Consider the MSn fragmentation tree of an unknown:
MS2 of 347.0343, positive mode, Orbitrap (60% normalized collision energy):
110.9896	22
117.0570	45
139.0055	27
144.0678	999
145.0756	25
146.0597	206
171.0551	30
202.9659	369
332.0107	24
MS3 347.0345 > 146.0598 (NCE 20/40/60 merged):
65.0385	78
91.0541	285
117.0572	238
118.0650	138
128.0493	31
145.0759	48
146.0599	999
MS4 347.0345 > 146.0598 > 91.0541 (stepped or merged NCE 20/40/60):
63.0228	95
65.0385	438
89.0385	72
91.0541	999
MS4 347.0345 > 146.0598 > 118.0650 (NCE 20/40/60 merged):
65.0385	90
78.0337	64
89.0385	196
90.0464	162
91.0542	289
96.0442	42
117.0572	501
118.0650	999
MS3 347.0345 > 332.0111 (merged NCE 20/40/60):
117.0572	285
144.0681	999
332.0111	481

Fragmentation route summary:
C17H13Cl2N2O2+ -(CH3)-> C16H10Cl2N2O2+
adduct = [M+H]+
formula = C17H12Cl2N2O2
smiles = COc1c(Cl)cc(C(=O)Nc2cccc3ncccc23)cc1Cl
